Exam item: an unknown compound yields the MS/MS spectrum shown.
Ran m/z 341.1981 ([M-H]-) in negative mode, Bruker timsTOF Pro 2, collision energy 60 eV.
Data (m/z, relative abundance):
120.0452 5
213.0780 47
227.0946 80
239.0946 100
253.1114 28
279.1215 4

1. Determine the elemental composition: C19H26N4O2
2. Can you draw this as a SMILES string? CCOCC1CCCN(c2ccc(-c3nc(C)c(C)c(=O)[nH]3)cn2)C1
